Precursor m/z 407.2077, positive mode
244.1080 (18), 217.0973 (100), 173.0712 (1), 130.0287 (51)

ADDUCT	[M+H]+
CANDIDATE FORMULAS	C23H26N4O3 (-0.2 ppm), C15H28ClFN8O2 (-0.9 ppm), C18H29F3N4OS (-2.4 ppm); 49 CHNOPSFCl formulas within 5 ppm
FORMULA	C23H26N4O3
FRAGMENTS	244.1080 C13H14N3O2+, 130.0287 C8H4NO+
GROUPS	amide; benzene ring; morpholine
SMILES	CCc1cccc(C)c1NC(=O)Cn1nc(N2CCOCC2)c2ccccc2c1=O
NAME	N-(2-ETHYL-6-METHYLPHENYL)-2-[4-(MORPHOLIN-4-YL)-1-OXO-1,2-DIHYDROPHTHALAZIN-2-YL]ACETAMIDE
INSTRUMENT	Orbitrap ID-X
COLLISION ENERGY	NCE 60%
